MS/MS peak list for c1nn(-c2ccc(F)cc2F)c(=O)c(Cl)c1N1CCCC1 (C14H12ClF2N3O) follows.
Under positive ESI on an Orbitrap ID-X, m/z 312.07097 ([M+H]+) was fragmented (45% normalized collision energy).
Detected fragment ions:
55.05418|14 = C4H7+
68.04941|9 = C4H6N+
70.06503|30 = C4H8N+
119.06029|8
121.07600|8
128.03043|16
130.05255|14
141.02588|21
180.02567|9
183.03223|9 = C8H8ClN2O+
185.99188|9
207.03659|16 = C10H5F2N2O+
213.98673|13
216.00276|9
223.00721|100 = C10H5ClFN2O+
243.01340|69 = C10H6ClF2N2O+
265.05414|9
270.02418|15 = C11H7ClF2N3O+
276.09488|65 = C14H12F2N3O+
312.07137|99 = C14H13ClF2N3O+
